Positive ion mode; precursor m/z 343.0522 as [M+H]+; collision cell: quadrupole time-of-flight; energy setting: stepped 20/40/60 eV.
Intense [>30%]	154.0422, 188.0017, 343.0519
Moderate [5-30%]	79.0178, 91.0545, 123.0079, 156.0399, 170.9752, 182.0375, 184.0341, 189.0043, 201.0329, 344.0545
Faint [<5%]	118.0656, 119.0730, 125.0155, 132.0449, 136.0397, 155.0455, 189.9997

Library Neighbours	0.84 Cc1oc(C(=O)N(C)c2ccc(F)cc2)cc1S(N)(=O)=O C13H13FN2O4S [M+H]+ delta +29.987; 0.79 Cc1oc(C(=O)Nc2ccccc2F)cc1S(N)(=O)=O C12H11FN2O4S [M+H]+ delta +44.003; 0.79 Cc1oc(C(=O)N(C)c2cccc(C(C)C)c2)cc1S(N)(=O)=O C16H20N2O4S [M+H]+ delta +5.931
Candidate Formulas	C14H15ClN2O4S (+2.4 ppm), C13H15N2O5PS (+2.9 ppm), C14H9F3N2O5 (-4.2 ppm), C14H12ClFN2O5 (+8.9 ppm); 132 CHNOPSFCl formulas within 10 ppm
Formula	C14H15ClN2O4S
Diagnostic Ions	125.0155 = chlorobenzyl
Smiles	Cc1ccc(N(C)C(=O)c2cc(S(N)(=O)=O)c(C)o2)cc1Cl
Name	N-(3-chloro-4-methylphenyl)-N,5-dimethyl-4-sulfamoylfuran-2-carboxamide
